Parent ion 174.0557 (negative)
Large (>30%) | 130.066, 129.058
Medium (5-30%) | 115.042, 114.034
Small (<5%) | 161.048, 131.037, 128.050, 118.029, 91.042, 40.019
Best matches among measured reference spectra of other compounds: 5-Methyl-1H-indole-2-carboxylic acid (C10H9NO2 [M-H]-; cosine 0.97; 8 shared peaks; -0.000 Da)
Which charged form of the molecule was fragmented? [M-H]-
Anyone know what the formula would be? C10H9NO2
Unsaturation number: 7
Name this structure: 6-Methyl-1H-indole-2-carboxylic acid
Enter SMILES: Cc1ccc2cc(C(=O)O)[nH]c2c1
Instrument: Orbitrap ID-X
Collision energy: NCE 60%
